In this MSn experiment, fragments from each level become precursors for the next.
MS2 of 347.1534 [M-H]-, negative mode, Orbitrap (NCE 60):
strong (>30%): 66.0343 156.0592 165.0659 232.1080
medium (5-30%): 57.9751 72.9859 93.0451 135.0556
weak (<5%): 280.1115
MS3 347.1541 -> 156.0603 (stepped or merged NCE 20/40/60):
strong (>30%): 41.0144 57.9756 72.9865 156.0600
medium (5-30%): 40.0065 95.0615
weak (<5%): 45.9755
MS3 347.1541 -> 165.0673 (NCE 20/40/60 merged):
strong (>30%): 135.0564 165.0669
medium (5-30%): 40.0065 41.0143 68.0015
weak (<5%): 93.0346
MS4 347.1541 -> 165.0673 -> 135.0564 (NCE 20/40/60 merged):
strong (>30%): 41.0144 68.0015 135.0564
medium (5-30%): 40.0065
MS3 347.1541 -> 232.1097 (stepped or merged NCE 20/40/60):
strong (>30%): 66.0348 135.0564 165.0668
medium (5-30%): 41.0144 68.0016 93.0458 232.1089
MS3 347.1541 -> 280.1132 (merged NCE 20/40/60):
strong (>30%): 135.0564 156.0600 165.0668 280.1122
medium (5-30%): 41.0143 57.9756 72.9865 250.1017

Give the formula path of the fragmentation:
C17H23N4O2S- -(C11H13NO2)-> C6H10N3S-
C17H23N4O2S- -(C4H5N)-> C13H18N3O2S-
FORMULA	C17H24N4O2S
SMILES	CC(C)Cc1nnc(NC(=O)CC2(n3cccc3)CCOCC2)s1
NAME	EiM08-38804
